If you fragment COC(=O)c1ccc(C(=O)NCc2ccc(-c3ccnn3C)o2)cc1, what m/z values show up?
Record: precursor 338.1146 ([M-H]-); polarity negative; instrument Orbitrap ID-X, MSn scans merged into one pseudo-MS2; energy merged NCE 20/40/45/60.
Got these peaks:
[41.9982,302]
[65.0031,80]
[92.0141,101]
[121.0291,108]
[174.0670,243]
[177.0667,83]
[178.0502,134]
[338.1139,1000]
